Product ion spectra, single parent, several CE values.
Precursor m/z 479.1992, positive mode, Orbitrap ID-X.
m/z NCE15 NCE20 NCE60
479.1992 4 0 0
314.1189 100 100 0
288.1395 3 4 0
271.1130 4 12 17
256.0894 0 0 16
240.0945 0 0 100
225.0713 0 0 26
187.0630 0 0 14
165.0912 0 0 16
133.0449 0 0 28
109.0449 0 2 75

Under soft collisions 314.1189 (C18H17FNO3+) leads; under hard collisions 240.0945 (C16H13FO+) leads.
ADDUCT	[M+H]+
FORMULA	C27H27FN2O5
SMILES	COc1cc2c(cc1OC)C(c1ccc(F)cc1)N(C(=O)NC(Cc1ccccc1)C(=O)O)CC2
